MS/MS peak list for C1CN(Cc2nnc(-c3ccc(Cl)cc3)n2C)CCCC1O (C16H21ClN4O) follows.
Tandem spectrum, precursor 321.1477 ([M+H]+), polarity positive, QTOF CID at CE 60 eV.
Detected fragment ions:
79.0543 : 54, 81.0701 : 63, 82.0651 : 197, 85.0650 : 46, 94.0656 : 135, 95.0732 : 145, 97.0652 : 172, 100.0766 : 78
108.0815 : 102, 110.0970 : 999, 128.1075 : 860, 152.0270 : 38
